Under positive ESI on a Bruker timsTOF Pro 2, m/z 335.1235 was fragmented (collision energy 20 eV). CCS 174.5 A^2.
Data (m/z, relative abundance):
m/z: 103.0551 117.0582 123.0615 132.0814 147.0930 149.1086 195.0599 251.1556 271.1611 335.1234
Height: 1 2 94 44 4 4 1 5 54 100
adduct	[M+H]+
formula	C17H19FN2O2S
smiles	Cc1ccc(CS(=O)(=O)NCC2(c3ccccn3)CC2)c(F)c1
